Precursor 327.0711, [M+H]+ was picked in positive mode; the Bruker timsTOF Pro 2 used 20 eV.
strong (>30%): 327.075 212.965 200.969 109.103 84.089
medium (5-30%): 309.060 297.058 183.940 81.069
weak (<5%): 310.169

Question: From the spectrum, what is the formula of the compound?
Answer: C14H19BrN2O2
Question: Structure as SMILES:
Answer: CC1CC(CCNC(=O)c2ccc(Br)cn2)CCO1
